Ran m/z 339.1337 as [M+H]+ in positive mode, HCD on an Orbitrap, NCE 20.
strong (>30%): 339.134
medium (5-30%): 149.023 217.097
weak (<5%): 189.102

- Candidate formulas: C19H18N2O4 (-0.7 ppm), C11H20ClFN6O3 (-1.5 ppm), C13H23ClF4O3 (-2.3 ppm), C15H25F2O2PS (-4.9 ppm); 35 CHNOPSFCl formulas within 5 ppm
- Determine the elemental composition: C19H18N2O4
- Which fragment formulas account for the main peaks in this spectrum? 217.097 C12H13N2O2+; 189.102 C11H13N2O+; 149.023 C8H5O3+
- Annotated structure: Cc1cc(NC(=O)c2ccc3c(c2)OCO3)ccc1N1CCCC1=O
